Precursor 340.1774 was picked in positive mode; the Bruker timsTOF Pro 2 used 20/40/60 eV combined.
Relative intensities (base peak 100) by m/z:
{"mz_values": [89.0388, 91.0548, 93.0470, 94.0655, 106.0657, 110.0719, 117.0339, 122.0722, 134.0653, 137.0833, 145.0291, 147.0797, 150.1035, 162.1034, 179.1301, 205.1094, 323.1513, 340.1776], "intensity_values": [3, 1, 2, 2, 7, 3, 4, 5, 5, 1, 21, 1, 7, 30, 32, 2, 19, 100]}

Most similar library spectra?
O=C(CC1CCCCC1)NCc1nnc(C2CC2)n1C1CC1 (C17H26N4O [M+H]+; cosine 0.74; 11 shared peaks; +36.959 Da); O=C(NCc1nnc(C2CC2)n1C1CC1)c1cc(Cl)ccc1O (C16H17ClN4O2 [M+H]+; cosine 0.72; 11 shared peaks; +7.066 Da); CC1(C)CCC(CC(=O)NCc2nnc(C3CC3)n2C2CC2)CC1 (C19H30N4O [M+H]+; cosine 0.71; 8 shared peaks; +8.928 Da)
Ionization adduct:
[M+H]+
Chemical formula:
C18H21N5O2
Interpreted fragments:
323.1513 C18H19N4O2+; 179.1301 C9H15N4+; 162.1034 C9H12N3+; 150.1035 C8H12N3+; 145.0291 C9H5O2+
Structure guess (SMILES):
NC(=O)c1ccc(CC(=O)NCc2nnc(C3CC3)n2C2CC2)cc1
